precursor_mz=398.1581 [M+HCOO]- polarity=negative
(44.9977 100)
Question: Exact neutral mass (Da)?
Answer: 353.1600
Question: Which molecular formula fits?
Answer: C17H19N7O2
Question: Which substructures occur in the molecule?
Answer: amide; piperidine; pyrazole; pyrimidine
Question: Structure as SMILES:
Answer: Cc1cnn(C2CCCN(C(=O)c3ccnc4c(C(N)=O)cnn34)C2)c1
Question: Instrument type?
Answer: Orbitrap ID-X
Question: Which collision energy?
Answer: 20% (normalized)
